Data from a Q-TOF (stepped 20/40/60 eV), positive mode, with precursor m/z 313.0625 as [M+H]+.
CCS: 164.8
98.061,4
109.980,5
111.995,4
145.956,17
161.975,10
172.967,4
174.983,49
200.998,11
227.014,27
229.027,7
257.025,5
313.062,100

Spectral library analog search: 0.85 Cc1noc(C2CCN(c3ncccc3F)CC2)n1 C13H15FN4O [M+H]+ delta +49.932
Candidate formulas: C13H14Cl2N4O (+2.4 ppm), C12H13F4O3P (+4.4 ppm), C7H15ClF2N2O7 (+5.3 ppm), C7H8F4N8S (+7.5 ppm), C11H7F3N6O2 (-9.7 ppm); 79 CHNOPSFCl formulas within 10 ppm
From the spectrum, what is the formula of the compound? C13H14Cl2N4O
What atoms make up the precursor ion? C13H15Cl2N4O+
Putative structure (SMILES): Cc1noc(C2CCN(c3ncc(Cl)cc3Cl)CC2)n1
